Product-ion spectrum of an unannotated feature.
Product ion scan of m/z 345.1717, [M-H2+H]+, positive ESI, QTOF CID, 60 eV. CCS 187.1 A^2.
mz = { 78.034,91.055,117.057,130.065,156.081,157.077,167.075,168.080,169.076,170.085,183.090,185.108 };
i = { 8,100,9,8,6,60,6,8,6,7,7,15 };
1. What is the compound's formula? C21H22N4O
2. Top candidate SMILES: c1ccc(Cc2noc(C34CCCC3CN(c3ccccn3)C4)n2)cc1
